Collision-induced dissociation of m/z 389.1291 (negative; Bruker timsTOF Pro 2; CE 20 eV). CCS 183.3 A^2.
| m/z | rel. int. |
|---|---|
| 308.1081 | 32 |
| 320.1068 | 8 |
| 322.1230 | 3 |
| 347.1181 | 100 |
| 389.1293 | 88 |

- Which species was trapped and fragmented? [M-H]-
- Monoisotopic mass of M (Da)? 390.1362
- Ion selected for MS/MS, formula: C18H21N4O4S-
- What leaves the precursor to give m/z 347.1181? C2H2O
- Based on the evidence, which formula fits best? C18H22N4O4S
- How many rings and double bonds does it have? 10
- Enter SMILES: O=C1CCCc2cc(S(=O)(=O)N3CCN(Cc4ccon4)CC3)ccc2N1
